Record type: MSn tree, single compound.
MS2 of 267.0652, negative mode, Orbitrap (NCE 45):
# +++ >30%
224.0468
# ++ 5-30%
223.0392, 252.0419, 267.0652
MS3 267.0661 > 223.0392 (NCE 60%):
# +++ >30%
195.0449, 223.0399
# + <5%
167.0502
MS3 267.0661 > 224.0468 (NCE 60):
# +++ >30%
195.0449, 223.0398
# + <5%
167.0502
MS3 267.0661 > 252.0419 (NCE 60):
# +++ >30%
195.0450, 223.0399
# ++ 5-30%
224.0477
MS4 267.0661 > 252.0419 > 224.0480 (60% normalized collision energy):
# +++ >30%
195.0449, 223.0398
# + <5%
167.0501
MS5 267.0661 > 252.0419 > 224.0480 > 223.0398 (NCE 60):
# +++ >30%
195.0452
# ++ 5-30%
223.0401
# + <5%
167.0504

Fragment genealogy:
C16H11O4- -(C2H4O)-> C14H7O3-
C16H11O4- -(C2H3O)-> C14H8O3-
C16H11O4- -(CH3)-> C15H8O4- -(CO)-> C14H8O3- -(H)-> C14H7O3-
Which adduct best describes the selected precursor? [M-H]-
Which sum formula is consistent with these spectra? C16H12O4
Which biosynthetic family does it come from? Polyketides > Polycyclic aromatic polyketides > Anthraquinones and anthrones
Report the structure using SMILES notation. COc1c(C)c(O)cc2c1C(=O)c1ccccc1C2=O
Any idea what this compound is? Rubiadin 1-methyl ether
